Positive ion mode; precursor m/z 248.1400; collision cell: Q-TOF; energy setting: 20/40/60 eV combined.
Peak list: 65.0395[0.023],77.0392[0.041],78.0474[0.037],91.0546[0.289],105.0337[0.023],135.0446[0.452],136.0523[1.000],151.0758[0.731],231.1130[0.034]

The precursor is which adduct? [M+H]+
Formulas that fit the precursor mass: C10H18FN3O3 (-2.0 ppm), C13H17N3O2 (+2.6 ppm), C11H22NO3P (-4.1 ppm); 6 CHNOPSFCl formulas within 10 ppm
From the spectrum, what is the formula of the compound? C13H17N3O2
Which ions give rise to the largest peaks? 151.0758 C9H11O2+, 135.0446 C8H7O2+, 91.0546 C7H7+
Putative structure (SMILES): COc1cccc(CNCc2ncc[nH]2)c1OC
